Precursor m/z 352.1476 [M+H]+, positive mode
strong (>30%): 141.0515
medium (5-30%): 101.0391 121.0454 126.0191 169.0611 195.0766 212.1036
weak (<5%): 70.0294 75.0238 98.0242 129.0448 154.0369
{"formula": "C17H19F2N3O3", "groups": "amide, methoxy, tertiary amine, benzene ring, piperazine, aryl fluoride", "smiles": "COc1cc(C(=O)N2CCN(C(C)c3ccc(F)cc3F)CC2)on1", "instrument": "Bruker timsTOF Pro 2", "collision_energy": "40 eV"}
